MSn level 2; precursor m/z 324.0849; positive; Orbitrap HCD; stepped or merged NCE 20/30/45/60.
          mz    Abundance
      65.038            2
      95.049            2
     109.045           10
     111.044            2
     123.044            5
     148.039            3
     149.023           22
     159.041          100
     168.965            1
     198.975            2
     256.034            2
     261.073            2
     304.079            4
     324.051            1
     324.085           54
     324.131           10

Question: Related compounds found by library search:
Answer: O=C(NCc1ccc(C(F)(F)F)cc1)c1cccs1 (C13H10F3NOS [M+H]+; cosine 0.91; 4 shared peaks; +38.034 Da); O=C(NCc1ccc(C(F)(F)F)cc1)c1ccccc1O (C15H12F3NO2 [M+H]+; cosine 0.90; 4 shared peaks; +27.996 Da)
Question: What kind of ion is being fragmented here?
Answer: [M+H]+
Question: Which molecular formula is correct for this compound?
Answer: C16H12F3NO3
Question: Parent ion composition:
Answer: C16H13F3NO3+
Question: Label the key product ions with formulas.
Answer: 159.041 C8H6F3+, 149.023 C8H5O3+, 109.045 C7H6F+
Question: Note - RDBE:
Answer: 10
Question: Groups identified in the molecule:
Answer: amide, benzene ring, trifluoromethyl
Question: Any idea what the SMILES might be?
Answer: O=C(NCc1cccc(C(F)(F)F)c1)c1ccc2c(c1)OCO2
